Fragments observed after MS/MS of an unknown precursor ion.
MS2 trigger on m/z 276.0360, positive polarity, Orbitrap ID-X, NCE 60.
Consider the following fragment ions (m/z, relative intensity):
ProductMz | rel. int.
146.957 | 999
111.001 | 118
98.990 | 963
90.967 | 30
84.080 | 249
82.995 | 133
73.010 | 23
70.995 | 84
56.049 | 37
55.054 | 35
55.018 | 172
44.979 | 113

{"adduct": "[M+H]+", "formula": "C10H13NO4S2", "smiles": "O=S(=O)(c1cccs1)N1CCCCC1C(=O)O"}
